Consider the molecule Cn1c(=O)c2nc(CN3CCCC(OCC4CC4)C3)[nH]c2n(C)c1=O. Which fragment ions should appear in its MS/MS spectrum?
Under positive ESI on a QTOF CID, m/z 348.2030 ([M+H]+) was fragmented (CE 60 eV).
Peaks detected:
- above 30% of base peak: 81.045	84.081 [C5H10N+]	98.097 [C6H12N+]	108.056	136.051	148.075	193.073 [C8H9N4O2+]
- 5-30%: 70.066 [C4H8N+]	91.030	94.040	94.065 [C6H8N+]	96.081 [C6H10N+]	107.025	114.092 [C6H12NO+]	120.056	165.078 [C7H9N4O+]
CCS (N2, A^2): 188.4
